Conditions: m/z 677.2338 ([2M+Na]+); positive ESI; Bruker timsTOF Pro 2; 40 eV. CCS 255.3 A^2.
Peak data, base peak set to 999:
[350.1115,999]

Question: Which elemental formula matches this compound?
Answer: C17H17N3O4
Question: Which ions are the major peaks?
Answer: 350.1115 C17H17N3NaO4+
